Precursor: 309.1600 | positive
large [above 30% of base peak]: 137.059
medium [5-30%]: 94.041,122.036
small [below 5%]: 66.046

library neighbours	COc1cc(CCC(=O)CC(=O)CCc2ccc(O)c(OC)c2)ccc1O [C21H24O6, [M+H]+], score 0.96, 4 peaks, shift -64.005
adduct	[M+H]+
candidate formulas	C19H20N2O2 (+0.8 ppm), C12H20N8S (-1.4 ppm), C16H24ClF3 (+2.8 ppm); 13 CHNOPSFCl formulas within 5 ppm
formula	C19H20N2O2
rdbe	11
name	N-[(4-ethoxy-3-methoxyphenyl)methyl]quinolin-8-amine
smiles	CCOc1ccc(CNc2cccc3cccnc23)cc1OC
instrument	Orbitrap ID-X
collision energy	NCE 60%
